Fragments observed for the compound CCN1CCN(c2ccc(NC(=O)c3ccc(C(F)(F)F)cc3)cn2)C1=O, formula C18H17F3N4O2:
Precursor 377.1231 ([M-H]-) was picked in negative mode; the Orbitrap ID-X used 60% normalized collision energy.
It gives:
#Ion m/z  Height  assignment
41.9983  7  CNO-
145.0271  100  C7H4F3-
160.0518  7  C8H6N3O-
189.0172  6
